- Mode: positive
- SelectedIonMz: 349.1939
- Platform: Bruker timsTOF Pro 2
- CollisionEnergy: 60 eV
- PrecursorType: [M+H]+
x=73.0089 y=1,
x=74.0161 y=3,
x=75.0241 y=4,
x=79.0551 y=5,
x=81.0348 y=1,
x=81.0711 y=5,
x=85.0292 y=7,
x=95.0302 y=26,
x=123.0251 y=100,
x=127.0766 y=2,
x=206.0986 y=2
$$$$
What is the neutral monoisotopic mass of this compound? 348.1849
Which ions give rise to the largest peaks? 123.0251 C7H4FO+, 95.0302 C6H4F+, 85.0292 C4H5O2+
Fragment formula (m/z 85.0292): C4H5O2+
Predicted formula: C19H25FN2O3
Assigned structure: O=C(CCC1CCCO1)NC1CCN(C(=O)c2ccccc2F)CC1
